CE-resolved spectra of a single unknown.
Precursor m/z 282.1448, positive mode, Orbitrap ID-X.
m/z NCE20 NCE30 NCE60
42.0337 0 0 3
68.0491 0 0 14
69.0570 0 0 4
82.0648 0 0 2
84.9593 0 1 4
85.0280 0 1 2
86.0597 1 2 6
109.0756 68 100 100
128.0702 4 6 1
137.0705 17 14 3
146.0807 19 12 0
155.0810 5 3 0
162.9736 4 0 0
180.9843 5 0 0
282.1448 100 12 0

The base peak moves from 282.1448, C13H20N3O4+, at the lowest energy to 109.0756, C6H9N2+, at the highest.
Q: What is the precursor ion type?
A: [M+H]+
Q: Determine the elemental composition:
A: C13H19N3O4
Q: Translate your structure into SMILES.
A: Cc1n[nH]c(C)c1CC(=O)N1CCOC(CC(=O)O)C1
